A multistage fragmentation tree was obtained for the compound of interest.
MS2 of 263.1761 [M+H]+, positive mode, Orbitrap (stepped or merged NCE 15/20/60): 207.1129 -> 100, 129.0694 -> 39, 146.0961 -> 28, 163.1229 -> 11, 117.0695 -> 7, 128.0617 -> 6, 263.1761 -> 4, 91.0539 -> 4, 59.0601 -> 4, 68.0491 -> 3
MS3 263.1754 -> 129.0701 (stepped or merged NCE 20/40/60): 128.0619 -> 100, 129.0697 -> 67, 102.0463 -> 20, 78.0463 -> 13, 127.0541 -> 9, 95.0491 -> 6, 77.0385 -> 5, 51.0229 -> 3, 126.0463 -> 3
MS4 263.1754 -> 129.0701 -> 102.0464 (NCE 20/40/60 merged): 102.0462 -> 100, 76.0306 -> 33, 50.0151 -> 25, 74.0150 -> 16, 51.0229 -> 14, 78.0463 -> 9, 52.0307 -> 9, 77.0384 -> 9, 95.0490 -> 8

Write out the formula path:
C15H23N2O2+ -(C5H14N2O2)-> C10H9+ -(C2H3)-> C8H6+
So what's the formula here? C15H22N2O2. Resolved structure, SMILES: CC(C)(C)OC(=O)NC1CNCC1c1ccccc1.
